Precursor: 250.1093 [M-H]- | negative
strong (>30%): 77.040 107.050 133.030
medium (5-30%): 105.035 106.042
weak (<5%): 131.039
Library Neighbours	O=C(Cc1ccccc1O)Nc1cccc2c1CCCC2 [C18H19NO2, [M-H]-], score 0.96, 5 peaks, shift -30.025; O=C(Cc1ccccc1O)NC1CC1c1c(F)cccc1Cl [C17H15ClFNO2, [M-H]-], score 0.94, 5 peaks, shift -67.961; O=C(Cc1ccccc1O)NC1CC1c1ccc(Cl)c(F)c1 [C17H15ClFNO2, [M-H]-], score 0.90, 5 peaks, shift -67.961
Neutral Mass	251.1158
Candidate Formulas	C10H18FNO5 (-1.3 ppm), C13H17NO4 (+3.3 ppm), C11H22FNS2 (-4.8 ppm), C7H18N5O3P (+7.4 ppm), C13H18ClN3 (-9.4 ppm); 10 CHNOPSFCl formulas within 10 ppm
Formula	C13H17NO4
Precursor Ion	C13H16NO4-
Smiles	COC1CN(C(=O)Cc2ccccc2O)CC1O
Name	rac-1-[(3R,4R)-3-hydroxy-4-methoxypyrrolidin-1-yl]-2-(2-hydroxyphenyl)ethan-1-one
Instrument	Bruker timsTOF Pro 2
Collision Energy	60 eV
Ccs	155.2
